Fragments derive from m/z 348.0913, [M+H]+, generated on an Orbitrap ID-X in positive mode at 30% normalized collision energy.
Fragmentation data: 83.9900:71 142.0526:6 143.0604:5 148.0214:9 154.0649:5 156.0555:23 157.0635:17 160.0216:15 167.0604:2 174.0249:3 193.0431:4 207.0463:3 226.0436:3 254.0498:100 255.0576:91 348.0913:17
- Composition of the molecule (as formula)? C18H13N5OS
- Structural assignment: c1ccc(OCc2nnc3sc(-c4cc5ccccc5[nH]4)nn23)cc1
